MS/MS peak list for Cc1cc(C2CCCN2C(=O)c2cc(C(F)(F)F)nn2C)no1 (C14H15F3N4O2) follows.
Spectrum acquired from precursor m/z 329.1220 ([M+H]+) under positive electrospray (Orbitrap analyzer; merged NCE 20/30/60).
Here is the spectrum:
70.0648:4[C4H8N+] 136.0754:5[C8H10NO+] 137.0707:2[C7H9N2O+] 177.0269:100[C6H4F3N2O+] 179.0813:8[C9H11N2O2+] 195.0373:9 246.0847:60[C10H11F3N3O+] 329.1209:18[C14H16F3N4O2+]
